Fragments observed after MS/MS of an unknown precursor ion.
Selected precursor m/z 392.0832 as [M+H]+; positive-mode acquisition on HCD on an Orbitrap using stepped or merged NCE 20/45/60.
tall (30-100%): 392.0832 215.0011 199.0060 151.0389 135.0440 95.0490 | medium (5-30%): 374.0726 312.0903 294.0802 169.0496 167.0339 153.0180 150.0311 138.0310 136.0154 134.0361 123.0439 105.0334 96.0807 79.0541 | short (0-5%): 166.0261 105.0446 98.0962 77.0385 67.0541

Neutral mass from [M+H]+: 392.0832 - 1.0073 = 391.0759 Da.
With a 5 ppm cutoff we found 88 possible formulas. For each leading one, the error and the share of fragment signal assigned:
C15H21NO7S2 -0.1 ppm, 98%
C18H18ClN3O3S +0.5 ppm, 95%
C13H15F2N5O5S -0.7 ppm, 100%
C12H21F3N3O2PS2 -1.4 ppm, 100%
C14H19FN3O5PS -2.0 ppm, 100%
Equal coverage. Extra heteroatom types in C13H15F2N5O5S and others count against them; C15H21NO7S2 stands (-0.1 ppm, RDBE 6).
Consistent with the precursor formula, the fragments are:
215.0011 C8H7O5S+, loss of C7H15NO2S
199.0060 C8H7O4S+, loss of C7H15NO3S
151.0389 C8H7O3+, loss of C7H15NO4S2
135.0440 C8H7O2+, loss of C7H15NO5S2; methylenedioxybenzyl or methoxybenzoyl
95.0490 C6H7O+, loss of C9H15NO6S2
Pretty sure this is COc1ccc(S(=O)(=O)N2CCCC(S(C)(=O)=O)CC2)cc1C(=O)O - formula checks out as C15H21NO7S2.
